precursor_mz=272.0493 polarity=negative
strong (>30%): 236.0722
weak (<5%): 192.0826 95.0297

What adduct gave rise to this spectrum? [M+Cl]-
Which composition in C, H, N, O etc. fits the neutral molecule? C12H12FNO3
Please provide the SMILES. O=C1CC(C(=O)O)CN1Cc1cccc(F)c1
Instrument: Orbitrap ID-X
Energy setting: NCE 15/20/60 merged
